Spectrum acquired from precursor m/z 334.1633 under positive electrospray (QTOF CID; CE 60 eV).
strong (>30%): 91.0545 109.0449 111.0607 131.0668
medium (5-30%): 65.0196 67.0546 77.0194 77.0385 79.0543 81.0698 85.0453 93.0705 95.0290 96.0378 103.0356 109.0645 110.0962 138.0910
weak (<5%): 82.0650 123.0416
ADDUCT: [M+H]+
FORMULA: C16H22F3NO3
SMILES: O=C(O)C1CC12CCN(C(=O)C1CCCC(C(F)(F)F)C1)CC2
